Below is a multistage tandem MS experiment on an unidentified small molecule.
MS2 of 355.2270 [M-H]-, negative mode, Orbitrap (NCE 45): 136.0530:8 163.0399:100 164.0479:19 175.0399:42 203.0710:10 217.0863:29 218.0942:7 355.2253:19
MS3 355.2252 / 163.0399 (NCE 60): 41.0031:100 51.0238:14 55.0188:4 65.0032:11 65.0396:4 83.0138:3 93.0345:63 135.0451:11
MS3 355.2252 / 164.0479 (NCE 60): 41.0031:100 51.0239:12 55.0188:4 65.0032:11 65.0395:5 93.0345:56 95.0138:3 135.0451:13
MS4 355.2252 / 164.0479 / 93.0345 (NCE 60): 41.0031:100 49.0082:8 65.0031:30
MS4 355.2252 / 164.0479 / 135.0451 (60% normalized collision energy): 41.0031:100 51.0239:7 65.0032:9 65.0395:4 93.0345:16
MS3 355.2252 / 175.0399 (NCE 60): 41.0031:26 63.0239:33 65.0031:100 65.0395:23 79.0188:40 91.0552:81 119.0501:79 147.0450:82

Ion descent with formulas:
C23H31O3-, minus C14H24 gives C9H7O3-
C23H31O3-, minus C14H23 gives C9H8O3-, minus C3H3O2 gives C6H5O-
C23H31O3-, minus C14H23 gives C9H8O3-, minus CHO gives C8H7O2-
formula	C23H32O3
class	Prenol lipids / Sesquiterpenoids
smiles	C(CC=C(C)C)C(C)=CCCC(C)=CCc1c(O)cc(C)c(C=O)c1O
name	Ilicicolin B
